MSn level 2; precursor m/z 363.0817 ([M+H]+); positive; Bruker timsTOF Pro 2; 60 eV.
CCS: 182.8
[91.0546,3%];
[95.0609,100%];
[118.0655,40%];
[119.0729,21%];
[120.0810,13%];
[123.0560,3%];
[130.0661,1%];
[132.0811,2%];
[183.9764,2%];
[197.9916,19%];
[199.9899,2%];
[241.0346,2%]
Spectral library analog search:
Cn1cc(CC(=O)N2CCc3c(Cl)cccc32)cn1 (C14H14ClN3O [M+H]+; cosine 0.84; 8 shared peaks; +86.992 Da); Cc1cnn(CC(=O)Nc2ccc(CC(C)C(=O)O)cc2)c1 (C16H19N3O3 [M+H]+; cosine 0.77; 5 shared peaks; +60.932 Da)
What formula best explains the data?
C16H19BrN4O
Molecular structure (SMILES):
Cc1cc(CC(=O)N2CCN(c3cccc(Br)c3)CC2)n[nH]1
